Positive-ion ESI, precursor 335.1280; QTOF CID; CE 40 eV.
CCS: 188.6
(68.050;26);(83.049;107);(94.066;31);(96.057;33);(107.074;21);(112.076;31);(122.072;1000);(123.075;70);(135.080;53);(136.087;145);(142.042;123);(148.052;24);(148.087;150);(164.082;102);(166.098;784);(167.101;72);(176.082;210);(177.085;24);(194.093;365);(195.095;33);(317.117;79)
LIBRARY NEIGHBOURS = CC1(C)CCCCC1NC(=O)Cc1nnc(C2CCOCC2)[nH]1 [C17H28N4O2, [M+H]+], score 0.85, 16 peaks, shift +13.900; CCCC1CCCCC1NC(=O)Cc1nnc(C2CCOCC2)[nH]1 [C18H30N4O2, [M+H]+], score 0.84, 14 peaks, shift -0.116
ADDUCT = [M+H]+
NEUTRAL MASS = 334.1197
CANDIDATE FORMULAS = C12H20FN4O4P (+0.3 ppm), C9H19ClN10S (+1.1 ppm), C16H19ClN4O2 (+3.2 ppm), C10H18N6O7 (-8.9 ppm); 76 CHNOPSFCl formulas within 10 ppm
FORMULA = C16H19ClN4O2
SMILES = Cc1ccc(NC(=O)Cc2nnc(C3CCOCC3)[nH]2)cc1Cl
